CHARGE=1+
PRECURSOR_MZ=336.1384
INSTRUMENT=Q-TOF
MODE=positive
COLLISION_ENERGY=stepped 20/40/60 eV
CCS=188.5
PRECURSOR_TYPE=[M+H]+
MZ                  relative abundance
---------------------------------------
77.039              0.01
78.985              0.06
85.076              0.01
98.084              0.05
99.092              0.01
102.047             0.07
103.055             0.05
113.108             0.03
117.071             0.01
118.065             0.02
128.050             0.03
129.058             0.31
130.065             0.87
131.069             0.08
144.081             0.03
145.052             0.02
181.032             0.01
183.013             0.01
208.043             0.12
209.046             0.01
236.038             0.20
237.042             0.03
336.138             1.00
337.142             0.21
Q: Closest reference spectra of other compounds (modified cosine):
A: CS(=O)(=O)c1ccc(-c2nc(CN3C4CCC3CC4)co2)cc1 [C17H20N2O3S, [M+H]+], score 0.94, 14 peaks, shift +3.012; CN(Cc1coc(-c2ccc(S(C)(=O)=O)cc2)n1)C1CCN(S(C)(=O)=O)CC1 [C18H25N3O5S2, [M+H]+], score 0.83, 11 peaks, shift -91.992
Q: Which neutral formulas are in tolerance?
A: C16H21N3O3S (+2.3 ppm), C18H19F2NO3 (-6.5 ppm), C12H23ClN5O2P (+9.9 ppm); 60 CHNOPSFCl formulas within 10 ppm
Q: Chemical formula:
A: C16H21N3O3S
Q: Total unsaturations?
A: 8
Q: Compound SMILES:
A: CC1CN(Cc2coc(-c3ccc(S(C)(=O)=O)cc3)n2)CCN1
